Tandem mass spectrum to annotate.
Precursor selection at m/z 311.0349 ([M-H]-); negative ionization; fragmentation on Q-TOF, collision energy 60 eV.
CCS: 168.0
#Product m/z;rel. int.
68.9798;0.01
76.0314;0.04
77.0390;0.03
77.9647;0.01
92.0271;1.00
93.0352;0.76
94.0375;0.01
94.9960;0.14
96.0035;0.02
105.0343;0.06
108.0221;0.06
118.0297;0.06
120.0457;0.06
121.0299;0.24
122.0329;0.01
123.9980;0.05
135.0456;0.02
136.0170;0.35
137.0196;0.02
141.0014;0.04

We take [M-H]-, so the intact neutral weighs 311.0349 + 1.0073 = 312.0422 Da.
Formula: C12H12N2O6S, +1.8 ppm, RDBE 8 (one of 88 candidates at 10 ppm).
Key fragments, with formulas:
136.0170 C7H4O3-, loss of C5H7N2O3S
121.0299 C7H5O2-, loss of C5H6N2O4S
108.0221 C6H4O2-, loss of C6H7N2O4S
105.0343 C7H5O-, loss of C5H6N2O5S
93.0352 C6H5O-, loss of C6H6N2O5S
92.0271 C6H4O-, loss of C6H7N2O5S
76.0314 C6H4-, loss of C6H7N2O6S
Suggested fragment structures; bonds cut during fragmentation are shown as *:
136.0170 *Oc1ccc(*)cc1C(=O)O
121.0299 *c1ccc(*)c(C(=O)O)c1
The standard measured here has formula C12H12N2O6S and structure c1(OCC)ccc(S(=O)(=O)Nc2cnoc2)cc1C(=O)O.
Other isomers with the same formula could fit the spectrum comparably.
